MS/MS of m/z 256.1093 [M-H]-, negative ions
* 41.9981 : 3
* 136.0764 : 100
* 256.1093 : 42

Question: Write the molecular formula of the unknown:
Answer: C14H15N3O2
Question: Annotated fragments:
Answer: 136.0764 C8H10NO-, 41.9981 CNO-
Question: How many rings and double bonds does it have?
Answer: 9
Question: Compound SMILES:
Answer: O=C(Nc1ccncc1)N1CCCC1c1ccco1
Question: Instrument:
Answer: Orbitrap ID-X
Question: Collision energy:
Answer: 20% (normalized)
